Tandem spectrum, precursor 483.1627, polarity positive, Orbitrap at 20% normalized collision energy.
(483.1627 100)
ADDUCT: [M+Na]+
FORMULA: C24H28O9
